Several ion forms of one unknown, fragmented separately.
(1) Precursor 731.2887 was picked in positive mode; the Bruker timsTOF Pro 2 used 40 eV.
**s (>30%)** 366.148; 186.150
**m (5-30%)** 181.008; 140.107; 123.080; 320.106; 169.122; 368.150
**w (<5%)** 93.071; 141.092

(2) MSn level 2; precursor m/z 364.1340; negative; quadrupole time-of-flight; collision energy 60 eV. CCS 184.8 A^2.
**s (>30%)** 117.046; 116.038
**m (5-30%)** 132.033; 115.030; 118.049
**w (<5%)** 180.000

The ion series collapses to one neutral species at 365.1407 from 731.2887 as [2M+H]+; 365.1413 from 364.1340 as [M-H]-.
FORMULA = C17H23N3O4S
FRAGMENTS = from the [2M+H]+ precursor, 366.148 C17H24N3O4S+; 320.106 C15H18N3O3S+; 186.150 C10H20NO2+; 140.107 C8H14NO+; 123.080 C8H11O+
SMILES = CCOC1CC(NS(=O)(=O)c2c[nH]c3ncccc23)C12CCOCC2
